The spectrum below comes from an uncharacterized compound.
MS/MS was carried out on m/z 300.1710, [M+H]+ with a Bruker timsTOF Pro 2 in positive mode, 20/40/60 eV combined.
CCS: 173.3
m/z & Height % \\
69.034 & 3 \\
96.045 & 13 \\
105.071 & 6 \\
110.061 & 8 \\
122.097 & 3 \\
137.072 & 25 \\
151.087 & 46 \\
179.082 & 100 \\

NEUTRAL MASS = 299.1634
PRECURSOR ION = C17H22N3O2+
FRAGMENTS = 179.082 C9H11N2O2+; 151.087 C8H11N2O+; 137.072 C7H9N2O+; 122.097 C8H12N+; 105.071 C8H9+; 96.045 C5H6NO+
FORMULA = C17H21N3O2
RDBE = 9
GROUPS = amide, benzene ring, pyrimidine
SMILES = Cc1nc(C)c(CCC(=O)NCCc2ccccc2)c(=O)[nH]1
NAME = 3-(2,4-dimethyl-6-oxo-1,6-dihydropyrimidin-5-yl)-N-(2-phenylethyl)propanamide
